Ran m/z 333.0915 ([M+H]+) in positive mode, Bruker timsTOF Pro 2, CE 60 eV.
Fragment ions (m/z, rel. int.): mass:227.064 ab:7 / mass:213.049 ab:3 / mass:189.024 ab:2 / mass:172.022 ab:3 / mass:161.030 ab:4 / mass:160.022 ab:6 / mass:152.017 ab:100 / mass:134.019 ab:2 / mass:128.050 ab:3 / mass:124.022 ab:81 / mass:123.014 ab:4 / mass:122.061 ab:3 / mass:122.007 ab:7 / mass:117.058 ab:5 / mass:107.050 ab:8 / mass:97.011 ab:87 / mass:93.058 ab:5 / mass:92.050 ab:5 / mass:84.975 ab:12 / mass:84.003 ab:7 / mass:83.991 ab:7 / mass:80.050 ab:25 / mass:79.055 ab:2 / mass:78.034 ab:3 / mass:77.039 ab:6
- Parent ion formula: C16H17N2O4S+
- what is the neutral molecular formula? C16H16N2O4S
- Please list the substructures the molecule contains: carboxylic acid, amide, benzene ring, thiazole
- Canonical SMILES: Cc1cc(OCC(=O)O)ccc1NC(=O)c1csc(C2CC2)n1
